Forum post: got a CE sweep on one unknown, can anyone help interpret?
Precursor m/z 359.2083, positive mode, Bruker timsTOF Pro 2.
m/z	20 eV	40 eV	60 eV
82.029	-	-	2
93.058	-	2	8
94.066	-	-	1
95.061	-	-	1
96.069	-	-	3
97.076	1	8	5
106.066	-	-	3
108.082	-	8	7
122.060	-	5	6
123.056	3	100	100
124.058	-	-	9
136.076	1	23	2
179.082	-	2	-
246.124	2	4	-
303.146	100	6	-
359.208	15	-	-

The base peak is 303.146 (C15H19N4O3+) when the collision energy is low and 123.056 (C6H7N2O+) when it is high.
Adduct: [M+H]+
Formula: C19H26N4O3
Smiles: Cc1cc(OCC(N)=O)ccc1NC(=O)c1c(C)nn(C(C)(C)C)c1C
Name: 1-tert-butyl-N-[4-(carbamoylmethoxy)-2-methylphenyl]-3,5-dimethyl-1H-pyrazole-4-carboxamide
